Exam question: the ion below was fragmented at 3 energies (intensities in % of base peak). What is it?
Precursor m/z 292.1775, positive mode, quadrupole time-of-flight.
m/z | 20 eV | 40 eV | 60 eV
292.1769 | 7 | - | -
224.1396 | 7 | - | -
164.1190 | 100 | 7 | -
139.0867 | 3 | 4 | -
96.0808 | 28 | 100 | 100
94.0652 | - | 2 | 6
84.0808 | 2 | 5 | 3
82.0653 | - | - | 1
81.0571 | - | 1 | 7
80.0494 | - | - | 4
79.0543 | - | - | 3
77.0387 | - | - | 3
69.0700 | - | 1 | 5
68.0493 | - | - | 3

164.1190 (C9H14N3+) is most intense at low collision energy but is overtaken by 96.0808 (C6H10N+) at high collision energy.
By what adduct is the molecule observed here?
[M+H]+
Which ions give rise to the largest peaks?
164.1190 C9H14N3+; 96.0808 C6H10N+
Formula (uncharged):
C14H21N5O2
Identified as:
3-(2-methoxyethyl)-5-({2-[(1H-pyrazol-1-yl)methyl]pyrrolidin-1-yl}methyl)-1,2,4-oxadiazole
Annotated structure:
COCCc1noc(CN2CCCC2Cn2cccn2)n1
